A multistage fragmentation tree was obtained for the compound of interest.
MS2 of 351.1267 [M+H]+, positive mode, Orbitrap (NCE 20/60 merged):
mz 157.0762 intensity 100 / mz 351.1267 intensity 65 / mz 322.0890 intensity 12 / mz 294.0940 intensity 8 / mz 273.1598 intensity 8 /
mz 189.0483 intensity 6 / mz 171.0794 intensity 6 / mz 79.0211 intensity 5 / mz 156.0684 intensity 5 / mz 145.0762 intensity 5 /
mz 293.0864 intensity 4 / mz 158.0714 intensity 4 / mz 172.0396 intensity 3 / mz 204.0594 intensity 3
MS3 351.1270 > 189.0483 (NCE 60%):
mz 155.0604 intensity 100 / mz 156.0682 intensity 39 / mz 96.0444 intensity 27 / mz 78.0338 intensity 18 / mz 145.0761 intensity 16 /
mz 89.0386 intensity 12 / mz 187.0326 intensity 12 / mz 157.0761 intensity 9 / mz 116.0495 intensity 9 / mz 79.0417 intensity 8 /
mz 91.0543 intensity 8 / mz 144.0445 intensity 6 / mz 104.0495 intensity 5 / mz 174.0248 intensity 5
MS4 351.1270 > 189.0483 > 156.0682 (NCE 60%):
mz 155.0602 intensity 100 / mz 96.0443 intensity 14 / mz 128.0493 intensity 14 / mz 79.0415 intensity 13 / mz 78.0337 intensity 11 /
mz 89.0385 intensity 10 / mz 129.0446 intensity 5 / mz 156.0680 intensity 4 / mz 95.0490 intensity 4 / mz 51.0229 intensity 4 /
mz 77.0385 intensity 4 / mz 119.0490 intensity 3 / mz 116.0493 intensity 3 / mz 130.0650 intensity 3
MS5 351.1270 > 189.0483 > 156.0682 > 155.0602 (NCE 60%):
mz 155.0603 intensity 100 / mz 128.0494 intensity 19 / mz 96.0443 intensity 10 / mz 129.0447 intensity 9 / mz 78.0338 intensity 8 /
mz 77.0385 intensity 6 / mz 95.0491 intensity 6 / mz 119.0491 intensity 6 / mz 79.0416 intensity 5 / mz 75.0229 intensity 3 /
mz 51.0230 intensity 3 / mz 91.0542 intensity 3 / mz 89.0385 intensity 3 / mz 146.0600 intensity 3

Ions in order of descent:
C19H19N4OS+ -(C9H10N2O)-> C10H9N2S+ -(HS)-> C10H8N2+ -(H)-> C10H7N2+
formula	C19H18N4OS
class	Organoheterocyclic compounds > Imidazopyridines
smiles	CCOc1ccc(Nc2nc(-c3c(C)nc4ccccn34)cs2)cc1
